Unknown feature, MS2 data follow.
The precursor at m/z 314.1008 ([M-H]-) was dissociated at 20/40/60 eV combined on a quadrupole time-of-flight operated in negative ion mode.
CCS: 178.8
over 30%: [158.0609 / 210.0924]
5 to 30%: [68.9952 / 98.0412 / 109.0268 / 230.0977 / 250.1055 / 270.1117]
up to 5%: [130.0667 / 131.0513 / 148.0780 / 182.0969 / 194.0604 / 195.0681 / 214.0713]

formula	C15H16F3NO3
smiles	CCc1ccccc1C(=O)N1CCC(C(=O)O)(C(F)(F)F)C1
name	1-(2-ethylbenzoyl)-3-(trifluoromethyl)pyrrolidine-3-carboxylic acid
